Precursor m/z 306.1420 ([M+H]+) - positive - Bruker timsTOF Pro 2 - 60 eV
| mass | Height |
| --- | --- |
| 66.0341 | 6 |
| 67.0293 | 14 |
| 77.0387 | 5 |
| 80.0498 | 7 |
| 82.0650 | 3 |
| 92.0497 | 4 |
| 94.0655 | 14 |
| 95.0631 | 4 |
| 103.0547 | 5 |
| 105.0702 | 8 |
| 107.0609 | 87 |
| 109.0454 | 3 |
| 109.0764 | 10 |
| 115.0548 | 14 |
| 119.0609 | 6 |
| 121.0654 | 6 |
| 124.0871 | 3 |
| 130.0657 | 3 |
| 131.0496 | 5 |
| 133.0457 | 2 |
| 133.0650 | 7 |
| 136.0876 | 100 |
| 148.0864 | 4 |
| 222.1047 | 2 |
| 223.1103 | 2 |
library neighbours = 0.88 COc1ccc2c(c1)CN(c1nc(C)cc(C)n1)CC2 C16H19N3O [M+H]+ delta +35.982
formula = C16H17F2N3O
fragments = 133.0650 C9H9O+; 115.0548 C9H7+; 109.0764 C6H9N2+; 107.0609 C6H7N2+; 105.0702 C8H9+
diagnostic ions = 77.0387 = phenyl
rdbe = 9
smiles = Cc1cc(C)nc(N2CCc3ccc(OC(F)F)cc3C2)n1
